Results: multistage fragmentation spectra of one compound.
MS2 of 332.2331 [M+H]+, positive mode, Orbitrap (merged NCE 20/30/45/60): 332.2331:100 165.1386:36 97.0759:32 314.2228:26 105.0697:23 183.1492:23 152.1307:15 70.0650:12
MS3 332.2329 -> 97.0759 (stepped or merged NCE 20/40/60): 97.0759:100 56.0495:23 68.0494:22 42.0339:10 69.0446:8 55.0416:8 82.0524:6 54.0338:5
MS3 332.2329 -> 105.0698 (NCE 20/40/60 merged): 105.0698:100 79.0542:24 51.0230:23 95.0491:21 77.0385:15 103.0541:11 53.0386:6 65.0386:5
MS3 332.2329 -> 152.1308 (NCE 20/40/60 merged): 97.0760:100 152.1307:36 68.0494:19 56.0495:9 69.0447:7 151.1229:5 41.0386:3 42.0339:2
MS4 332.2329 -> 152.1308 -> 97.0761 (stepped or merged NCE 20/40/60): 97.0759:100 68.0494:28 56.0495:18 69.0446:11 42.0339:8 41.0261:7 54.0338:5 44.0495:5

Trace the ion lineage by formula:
C19H30N3O2+ -(C14H21NO2)-> C5H9N2+
C19H30N3O2+ -(C11H21N3O2)-> C8H9+
C19H30N3O2+ -(C10H14NO2)-> C9H16N2+ -(C4H7)-> C5H9N2+
Formula: C19H29N3O2
Connectivity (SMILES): Cc1ccc(CNC(=O)CN2CCN(CC(O)C3CC3)CC2)cc1
